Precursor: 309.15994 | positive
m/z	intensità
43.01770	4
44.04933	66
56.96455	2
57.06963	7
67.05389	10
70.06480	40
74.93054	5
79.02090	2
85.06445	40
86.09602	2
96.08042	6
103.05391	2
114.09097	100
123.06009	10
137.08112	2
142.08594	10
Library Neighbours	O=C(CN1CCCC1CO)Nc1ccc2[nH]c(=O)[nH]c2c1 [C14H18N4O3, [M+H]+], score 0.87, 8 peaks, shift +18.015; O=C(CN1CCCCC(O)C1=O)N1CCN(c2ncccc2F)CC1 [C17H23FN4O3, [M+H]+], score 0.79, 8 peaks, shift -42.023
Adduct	[M+H]+
Candidate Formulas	C10H22FN6O2P (+0.2 ppm), C11H21F5N2O2 (+1.1 ppm), C13H26Cl2N4 (-2.6 ppm), C16H21FN2O3 (-3.1 ppm); 14 CHNOPSFCl formulas within 5 ppm
Formula	C16H21FN2O3
Fragments	114.09097 C6H12NO+, 85.06445 C5H9O+, 44.04933 C2H6N+
Smiles	Cc1ccc(CNC(=O)CN2CCCCC(O)C2=O)cc1F
Instrument	Orbitrap ID-X
Collision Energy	NCE 60%
